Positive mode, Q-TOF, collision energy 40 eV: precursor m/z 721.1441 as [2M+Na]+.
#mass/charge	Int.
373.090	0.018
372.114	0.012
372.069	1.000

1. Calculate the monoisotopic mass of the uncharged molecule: 349.0784
2. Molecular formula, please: C17H16FNO4S
